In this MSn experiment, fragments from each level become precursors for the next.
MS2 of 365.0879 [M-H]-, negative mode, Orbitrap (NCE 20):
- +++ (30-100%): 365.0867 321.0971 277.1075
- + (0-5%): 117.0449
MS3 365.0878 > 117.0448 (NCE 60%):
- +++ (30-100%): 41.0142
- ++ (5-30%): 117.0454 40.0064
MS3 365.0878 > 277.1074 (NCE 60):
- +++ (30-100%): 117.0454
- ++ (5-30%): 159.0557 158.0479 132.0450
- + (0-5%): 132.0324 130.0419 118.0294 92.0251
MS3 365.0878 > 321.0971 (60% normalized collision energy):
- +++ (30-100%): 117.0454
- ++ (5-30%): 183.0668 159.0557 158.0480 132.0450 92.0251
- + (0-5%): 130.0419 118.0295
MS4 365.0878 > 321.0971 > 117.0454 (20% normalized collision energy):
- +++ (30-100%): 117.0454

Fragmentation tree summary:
C18H13N4O5- -(C2O4)-> C16H13N4O-
C18H13N4O5- -(CO2)-> C17H13N4O3-
Formula: C18H14N4O5
Smiles: O=C(O)c1cccc(Nc2nccc(Nc3ccc(O)c(C(=O)O)c3)n2)c1
